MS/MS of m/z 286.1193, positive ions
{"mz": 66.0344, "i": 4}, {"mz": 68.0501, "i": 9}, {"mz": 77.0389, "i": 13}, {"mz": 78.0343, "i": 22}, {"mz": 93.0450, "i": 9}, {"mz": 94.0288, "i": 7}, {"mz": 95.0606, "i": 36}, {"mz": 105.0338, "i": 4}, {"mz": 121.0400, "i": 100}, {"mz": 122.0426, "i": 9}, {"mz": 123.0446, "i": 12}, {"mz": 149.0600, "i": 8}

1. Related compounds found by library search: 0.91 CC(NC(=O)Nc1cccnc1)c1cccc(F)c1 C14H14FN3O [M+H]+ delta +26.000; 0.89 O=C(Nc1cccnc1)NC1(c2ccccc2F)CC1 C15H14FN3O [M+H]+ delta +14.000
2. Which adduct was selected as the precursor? [M+H]+
3. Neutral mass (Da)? 285.1113
4. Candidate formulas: C15H15N3O3 (+2.4 ppm), C12H22ClF2NS (-3.3 ppm), C12H19N3O3S (-9.4 ppm); 28 CHNOPSFCl formulas within 10 ppm
5. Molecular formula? C15H15N3O3
6. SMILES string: O=C(NCc1ccc2c(c1)OCCO2)Nc1cccnc1
7. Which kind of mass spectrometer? Bruker timsTOF Pro 2
8. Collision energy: 60 eV
9. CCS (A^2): 170.3
